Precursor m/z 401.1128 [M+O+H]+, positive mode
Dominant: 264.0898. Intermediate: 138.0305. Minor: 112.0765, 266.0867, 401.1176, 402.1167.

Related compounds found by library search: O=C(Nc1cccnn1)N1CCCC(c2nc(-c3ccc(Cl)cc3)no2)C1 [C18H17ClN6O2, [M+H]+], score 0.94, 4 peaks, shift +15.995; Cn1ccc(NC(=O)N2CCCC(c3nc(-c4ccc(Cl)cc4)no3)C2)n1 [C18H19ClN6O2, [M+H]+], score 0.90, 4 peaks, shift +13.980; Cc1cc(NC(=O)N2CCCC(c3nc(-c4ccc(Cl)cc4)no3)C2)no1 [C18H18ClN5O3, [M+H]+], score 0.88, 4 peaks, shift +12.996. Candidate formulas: C18H17ClN6O2 (+1.2 ppm), C15H20F4N2O3S (-6.4 ppm), C17H24Cl2F2O3 (+9.2 ppm); 161 CHNOPSFCl formulas within 10 ppm. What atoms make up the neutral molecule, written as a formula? C18H17ClN6O2. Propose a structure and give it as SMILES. O=C(Nc1ccncn1)N1CCCC(c2nc(-c3ccc(Cl)cc3)no2)C1. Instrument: Bruker timsTOF Pro 2. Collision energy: 20 eV. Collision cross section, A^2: 190.6.
